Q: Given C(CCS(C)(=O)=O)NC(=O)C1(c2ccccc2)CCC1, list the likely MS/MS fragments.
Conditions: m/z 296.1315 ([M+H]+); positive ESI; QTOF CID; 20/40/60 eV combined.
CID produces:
Ion m/z | 77.039 | 91.054 | 103.055 | 115.054 | 116.062 | 121.032 | 129.070 | 131.086 | 138.059 | 296.132
INTENSITY | 43 | 358 | 365 | 32 | 63 | 24 | 56 | 1000 | 69 | 95
assignment | C6H5+ | C7H7+ | C8H7+ | C9H7+ | C9H8+ | C4H9O2S+ | C10H9+ | C10H11+ | C4H12NO2S+ | C15H22NO3S+
Collision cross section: 164.9
